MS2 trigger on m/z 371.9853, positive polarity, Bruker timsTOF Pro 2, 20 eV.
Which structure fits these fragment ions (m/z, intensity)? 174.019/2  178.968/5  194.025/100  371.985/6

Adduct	[M+H]+
Formula	C11H9ClF3N3O2S2
Precursor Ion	C11H10ClF3N3O2S2+
Fragments	194.025 C7H7F3NS+, 178.968 C4H4ClN2O2S+
Smiles	c1sc(C(C)(C)NC(=O)c2snc(O)c2Cl)nc1C(F)(F)F
